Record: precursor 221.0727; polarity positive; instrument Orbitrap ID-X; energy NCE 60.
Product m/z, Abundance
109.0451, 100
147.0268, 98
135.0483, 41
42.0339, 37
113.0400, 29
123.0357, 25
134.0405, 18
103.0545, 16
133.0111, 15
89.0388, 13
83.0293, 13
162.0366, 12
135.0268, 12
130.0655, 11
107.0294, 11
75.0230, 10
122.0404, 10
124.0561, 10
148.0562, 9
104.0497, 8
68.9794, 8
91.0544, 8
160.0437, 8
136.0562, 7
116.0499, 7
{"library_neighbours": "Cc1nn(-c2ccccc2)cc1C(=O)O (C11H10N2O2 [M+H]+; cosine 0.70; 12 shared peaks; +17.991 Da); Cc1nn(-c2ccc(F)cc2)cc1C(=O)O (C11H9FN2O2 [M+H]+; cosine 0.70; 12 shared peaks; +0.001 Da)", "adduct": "[M+H]+", "neutral_mass": "220.0648", "formula": "C11H9FN2O2", "fragments": "160.0437 C9H5FN2+, 109.0451 C7H6F+, 75.0230 C6H3+", "diagnostic_ions": "109.0451 = fluorobenzyl", "groups": "carboxylic acid, benzene ring, pyrazole, aryl fluoride", "name": "1-(3-fluorophenyl)-3-methyl-1H-pyrazole-4-carboxylic acid", "smiles": "Cc1nn(-c2cccc(F)c2)cc1C(=O)O"}
